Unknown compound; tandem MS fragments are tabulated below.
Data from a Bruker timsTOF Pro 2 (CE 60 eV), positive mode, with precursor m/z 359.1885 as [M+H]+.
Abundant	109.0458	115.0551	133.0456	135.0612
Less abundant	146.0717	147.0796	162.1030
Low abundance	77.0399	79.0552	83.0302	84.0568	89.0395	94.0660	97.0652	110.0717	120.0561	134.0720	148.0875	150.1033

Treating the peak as [M+H]+ leaves a neutral of 359.1885 - 1.0073 = 358.1812 Da.
Formula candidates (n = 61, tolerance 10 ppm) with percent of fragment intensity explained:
C12H23FN10S +0.1 ppm, 100%
C16H24F2N4O3 -1.2 ppm, 100%
C19H23FN4O2 +2.0 ppm, 100%
C14H24ClFN8 +4.4 ppm, 100%
C12H20F2N10O +6.3 ppm, 100%
Fragment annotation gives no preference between C19H23FN4O2 and C12H23FN10S; C19H23FN4O2 is the formula (+2.0 ppm, RDBE 10).
Fragment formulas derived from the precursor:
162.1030 C9H12N3+, loss of C10H12FNO2
147.0796 C10H11O+, loss of C9H13FN4O
135.0612 C9H8F+, loss of C10H16N4O2
133.0456 C9H6F+, loss of C10H18N4O2
109.0458 C7H6F+, loss of C12H18N4O2; fluorobenzyl
Substructures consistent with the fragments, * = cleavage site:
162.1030 *CC1CC(c2nncn2C)CC1*
147.0796 *C(=O)C1(c2ccc(*)cc2)CC1
135.0612 *C1(c2ccc(F)cc2)CC1
133.0456 *C1(c2ccc(F)cc2)CC1
The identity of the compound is Cn1cnnc1C1CC(O)C(CNC(=O)C2(c3ccc(F)cc3)CC2)C1, formula C19H23FN4O2.
